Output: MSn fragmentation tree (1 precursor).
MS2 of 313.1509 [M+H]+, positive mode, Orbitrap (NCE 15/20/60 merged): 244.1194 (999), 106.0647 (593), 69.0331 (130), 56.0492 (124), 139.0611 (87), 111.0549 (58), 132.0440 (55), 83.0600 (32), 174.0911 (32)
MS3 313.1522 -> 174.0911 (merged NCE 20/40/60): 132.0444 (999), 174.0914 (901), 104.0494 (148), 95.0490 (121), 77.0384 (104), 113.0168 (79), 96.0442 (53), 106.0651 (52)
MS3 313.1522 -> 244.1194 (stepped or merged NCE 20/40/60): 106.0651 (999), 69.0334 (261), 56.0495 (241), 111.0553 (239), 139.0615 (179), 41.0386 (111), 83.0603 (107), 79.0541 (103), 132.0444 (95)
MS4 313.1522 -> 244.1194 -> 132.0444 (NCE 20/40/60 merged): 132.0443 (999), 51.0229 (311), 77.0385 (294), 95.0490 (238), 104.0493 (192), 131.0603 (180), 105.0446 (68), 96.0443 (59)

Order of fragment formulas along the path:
C14H17N8O+ -(C3H5N7)-> C11H12NO+
C14H17N8O+ -(C2H3N3)-> C12H14N5O+ -(C4H8N4)-> C8H6NO+
{"formula": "C14H16N8O", "smiles": "O=C(CCCn1cnnn1)Nc1ccc(Cn2cncn2)cc1"}
